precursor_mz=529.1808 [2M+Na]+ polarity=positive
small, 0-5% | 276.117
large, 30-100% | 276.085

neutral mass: 253.0964
formula: C13H11N5O
fragments: 276.085 C13H11N5NaO+
instrument: Bruker timsTOF Pro 2
collision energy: stepped 20/40/60 eV
ccs: 258.9
